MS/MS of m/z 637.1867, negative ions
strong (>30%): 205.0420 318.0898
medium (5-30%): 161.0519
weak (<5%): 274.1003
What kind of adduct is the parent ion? [2M-H]-
Formula: C15H14FN3O4
Give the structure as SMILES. O=C(O)C1COCCN1C(=O)c1ccn(-c2ccc(F)cc2)n1
Which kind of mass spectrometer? Bruker timsTOF Pro 2
Collision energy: 40 eV
Collision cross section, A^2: 228.6
